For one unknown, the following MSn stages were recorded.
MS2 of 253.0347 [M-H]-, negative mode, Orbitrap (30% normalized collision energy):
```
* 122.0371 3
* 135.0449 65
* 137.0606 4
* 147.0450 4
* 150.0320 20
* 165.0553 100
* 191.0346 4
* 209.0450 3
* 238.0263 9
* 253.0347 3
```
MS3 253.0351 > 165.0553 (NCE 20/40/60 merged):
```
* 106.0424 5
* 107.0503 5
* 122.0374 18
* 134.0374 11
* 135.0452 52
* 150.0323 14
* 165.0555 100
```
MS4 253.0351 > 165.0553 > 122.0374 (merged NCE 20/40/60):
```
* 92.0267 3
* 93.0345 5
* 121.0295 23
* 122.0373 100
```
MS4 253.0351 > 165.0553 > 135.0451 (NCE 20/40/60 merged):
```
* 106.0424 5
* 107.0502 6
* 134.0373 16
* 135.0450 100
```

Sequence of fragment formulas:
C11H9O7- -(C2O4)-> C9H9O3- -(C2H3O)-> C7H6O2-
C11H9O7- -(C2O4)-> C9H9O3- -(CH2O)-> C8H7O2-
{"formula": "C11H10O7", "class": "Benzoic acids and derivatives", "smiles": "COc1c(C)c(O)c(C(=O)O)c2c1C(=O)OC2O", "name": "(+/-)-strobide B"}
